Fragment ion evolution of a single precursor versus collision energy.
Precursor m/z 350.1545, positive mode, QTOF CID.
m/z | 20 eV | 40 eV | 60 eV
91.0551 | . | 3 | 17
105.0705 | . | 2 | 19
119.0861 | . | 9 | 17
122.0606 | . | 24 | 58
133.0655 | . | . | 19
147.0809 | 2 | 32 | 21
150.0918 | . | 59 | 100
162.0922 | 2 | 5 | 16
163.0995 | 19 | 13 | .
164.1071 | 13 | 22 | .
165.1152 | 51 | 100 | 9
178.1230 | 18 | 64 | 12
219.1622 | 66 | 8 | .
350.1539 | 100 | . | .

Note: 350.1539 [C17H24N3O3S+] is the top peak at low CE, replaced by 150.0918 [C9H12NO+] once the energy is high.
{"adduct": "[M+H]+", "fragments": "165.1152 C10H15NO+, 164.1071 C10H14NO+, 163.0995 C10H13NO+, 162.0922 C10H12NO+, 150.0918 C9H12NO+, 147.0809 C10H11O+, 133.0655 C9H9O+, 119.0861 C9H11+", "formula": "C17H23N3O3S", "smiles": "CC(C)(C)c1cccc(NS(=O)(=O)c2cnn(C3CCC3)c2)c1O"}
